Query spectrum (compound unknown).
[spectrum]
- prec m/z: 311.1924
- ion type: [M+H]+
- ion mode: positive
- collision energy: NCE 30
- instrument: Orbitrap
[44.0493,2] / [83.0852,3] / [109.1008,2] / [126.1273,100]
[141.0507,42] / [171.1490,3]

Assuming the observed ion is [M+H]+, M is 311.1924 - 1.0073 = 310.1851 Da.
Formula: C17H24F2N2O, -1.8 ppm, RDBE 6 (one of 10 candidates at 5 ppm).
How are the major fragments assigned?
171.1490 C9H19N2O+, loss of C8H6F2
141.0507 C8H7F2+, loss of C9H18N2O
126.1273 C8H16N+, loss of C9H9F2NO
Portions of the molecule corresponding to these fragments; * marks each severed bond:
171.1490 *NC(=O)C(N)CC1CCCCC1
141.0507 *C(C)c1ccc(F)c(F)c1
126.1273 *C(N)CC1CCCCC1
With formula C17H24F2N2O, the structure that explains the spectrum is CC(NC(=O)C(N)CC1CCCCC1)c1ccc(F)c(F)c1.
